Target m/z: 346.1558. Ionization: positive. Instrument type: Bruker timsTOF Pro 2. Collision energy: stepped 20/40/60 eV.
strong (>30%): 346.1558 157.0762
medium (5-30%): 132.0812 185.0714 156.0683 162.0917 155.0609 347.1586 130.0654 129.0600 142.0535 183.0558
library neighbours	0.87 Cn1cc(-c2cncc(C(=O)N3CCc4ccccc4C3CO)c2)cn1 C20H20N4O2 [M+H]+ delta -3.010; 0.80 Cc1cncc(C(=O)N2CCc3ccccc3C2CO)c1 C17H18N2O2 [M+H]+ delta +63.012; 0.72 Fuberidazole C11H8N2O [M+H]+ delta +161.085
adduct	[M+H]+
candidate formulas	C15H25Cl2N5 (-0.5 ppm), C21H19N3O2 (+2.3 ppm), C9H25FN7O2PS (-7.8 ppm); 59 CHNOPSFCl formulas within 10 ppm
formula	C21H19N3O2
fragments	185.0714 C11H9N2O+; 157.0762 C10H9N2+; 132.0812 C9H10N+
smiles	c1cccc2c1C(CO)N(C(=O)c1cncc(-c3ccccn3)c1)CC2
name	(2-{[2,3'-bipyridine]-5'-carbonyl}-1,2,3,4-tetrahydroisoquinolin-1-yl)methanol
